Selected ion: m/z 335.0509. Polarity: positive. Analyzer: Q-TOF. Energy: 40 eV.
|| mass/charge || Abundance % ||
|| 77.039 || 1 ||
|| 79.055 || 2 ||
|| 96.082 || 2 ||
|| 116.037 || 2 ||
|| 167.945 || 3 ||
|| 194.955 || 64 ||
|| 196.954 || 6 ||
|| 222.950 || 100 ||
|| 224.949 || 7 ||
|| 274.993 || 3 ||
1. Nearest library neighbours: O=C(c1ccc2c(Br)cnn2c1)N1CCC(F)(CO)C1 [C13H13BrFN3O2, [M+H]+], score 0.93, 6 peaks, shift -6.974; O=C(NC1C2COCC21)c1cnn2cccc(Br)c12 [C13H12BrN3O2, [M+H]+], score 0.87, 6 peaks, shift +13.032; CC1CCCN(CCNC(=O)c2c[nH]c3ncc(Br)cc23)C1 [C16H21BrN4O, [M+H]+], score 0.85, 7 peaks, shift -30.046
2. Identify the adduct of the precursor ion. [M+H]+
3. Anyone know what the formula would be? C14H15BrN4O
4. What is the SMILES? c1(Br)cnn2cc(C(=O)N3CC4CCC4(N)C3)ccc12
